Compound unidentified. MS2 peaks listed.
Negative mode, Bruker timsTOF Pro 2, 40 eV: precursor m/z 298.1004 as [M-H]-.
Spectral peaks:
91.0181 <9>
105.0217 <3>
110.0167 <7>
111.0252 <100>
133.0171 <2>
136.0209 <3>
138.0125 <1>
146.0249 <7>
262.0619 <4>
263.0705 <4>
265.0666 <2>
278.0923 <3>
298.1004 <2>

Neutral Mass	299.1070
Precursor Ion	C16H13FN3O2-
Fragments	263.0705 C15H9N3O2-; 262.0619 C15H8N3O2-; 146.0249 C8H4NO2-; 136.0209 C7H3FNO-; 111.0252 C6H4FO-; 105.0217 C6H3NO-; 91.0181 C6H3O-
Formula	C16H14FN3O2
Rdbe	11
Groups	amide; phenol; benzene ring; imidazole; aryl fluoride
Smiles	c1(O)ccc(C(=O)NCc2nc3ccccc3n2C)c(F)c1
